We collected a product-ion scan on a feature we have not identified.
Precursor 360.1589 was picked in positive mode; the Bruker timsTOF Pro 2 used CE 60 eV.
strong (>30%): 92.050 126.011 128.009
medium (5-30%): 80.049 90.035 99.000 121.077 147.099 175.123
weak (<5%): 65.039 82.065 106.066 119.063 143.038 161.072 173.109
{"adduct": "[M+H]+", "formula": "C18H22ClN5O", "smiles": "c1(CN2CCC(NC(=O)NCc3ccc(Cl)cn3)CC2)ccncc1"}
